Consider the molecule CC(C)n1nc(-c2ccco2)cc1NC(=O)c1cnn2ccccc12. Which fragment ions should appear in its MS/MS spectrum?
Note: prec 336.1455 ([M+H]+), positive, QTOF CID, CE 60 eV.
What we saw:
above 30% of base peak: 145.0400 | 5-30%: 90.0343; 92.0499; 117.0451; 119.0608 | below 5%: 78.0343; 105.0451
